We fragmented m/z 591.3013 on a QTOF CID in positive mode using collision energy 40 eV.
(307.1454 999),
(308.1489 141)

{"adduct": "[2M+Na]+", "formula": "C14H24N2O2S"}
